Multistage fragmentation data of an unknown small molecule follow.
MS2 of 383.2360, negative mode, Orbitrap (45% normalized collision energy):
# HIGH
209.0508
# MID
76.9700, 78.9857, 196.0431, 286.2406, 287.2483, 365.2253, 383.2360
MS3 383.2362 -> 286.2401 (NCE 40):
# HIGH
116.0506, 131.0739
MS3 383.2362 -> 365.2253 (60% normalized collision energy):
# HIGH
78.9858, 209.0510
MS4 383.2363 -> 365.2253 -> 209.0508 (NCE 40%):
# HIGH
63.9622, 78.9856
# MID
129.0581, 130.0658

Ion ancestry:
C20H35N2O3S- -(H2O)-> C20H33N2O2S- -(C10H22N)-> C10H11NO2S-
adduct: [M-H]-
formula: C20H36N2O3S
smiles: CCCCCCCN(CC)CCCC(O)c1ccc(NS(C)(=O)=O)cc1
name: Ibutilide
